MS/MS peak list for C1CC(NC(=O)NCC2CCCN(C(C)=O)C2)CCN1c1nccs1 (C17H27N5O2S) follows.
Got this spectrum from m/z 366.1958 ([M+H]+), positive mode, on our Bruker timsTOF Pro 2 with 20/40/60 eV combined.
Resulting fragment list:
96.0814 4
98.0972 27
113.0176 37
139.0331 11
140.1078 26
141.1033 37
157.1346 45
167.0646 36
183.1139 30
184.0924 41
210.0706 49
366.1965 100
CCS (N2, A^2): 178.1
